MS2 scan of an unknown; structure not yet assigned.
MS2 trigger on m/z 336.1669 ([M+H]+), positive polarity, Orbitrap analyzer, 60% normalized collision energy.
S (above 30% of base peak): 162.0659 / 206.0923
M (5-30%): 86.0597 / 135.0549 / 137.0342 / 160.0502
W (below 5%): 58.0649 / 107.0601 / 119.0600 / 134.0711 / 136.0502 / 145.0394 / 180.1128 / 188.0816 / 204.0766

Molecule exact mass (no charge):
335.1594
Ion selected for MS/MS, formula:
C15H22N5O4+
Q: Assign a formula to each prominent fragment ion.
206.0923 C10H12N3O2+; 162.0659 C8H8N3O+; 86.0597 C4H8NO+
Calculated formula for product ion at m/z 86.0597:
C4H8NO+
Which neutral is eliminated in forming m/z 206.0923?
C5H10N2O2
Predicted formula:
C15H21N5O4
DBE:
8
Functional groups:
amide; aniline nitrogen; urea; pyridine; morpholine
So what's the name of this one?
N4-[6-(morpholin-4-yl)pyridin-3-yl]morpholine-2,4-dicarboxamide
2D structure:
NC(=O)C1CN(C(=O)Nc2ccc(N3CCOCC3)nc2)CCO1
